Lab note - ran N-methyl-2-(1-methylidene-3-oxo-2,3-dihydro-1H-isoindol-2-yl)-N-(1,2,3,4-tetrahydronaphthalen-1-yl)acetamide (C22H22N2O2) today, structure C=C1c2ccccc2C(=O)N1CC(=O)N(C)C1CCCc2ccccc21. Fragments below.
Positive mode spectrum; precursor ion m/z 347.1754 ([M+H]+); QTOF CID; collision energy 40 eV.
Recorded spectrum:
306.1477; 2.1 = C20H20NO2+
264.0995; 3.6
241.1042; 4.9
186.0564; 4.6 = C11H8NO2+
159.1182; 2.7
158.0605; 100.0 = C10H8NO+
131.1280; 2.8
131.0857; 83.9 = C10H11+
123.0248; 2.0
116.0582; 2.7 = C4H8N2O2+
115.0527; 2.7 = C9H7+
91.0549; 8.3 = C7H7+
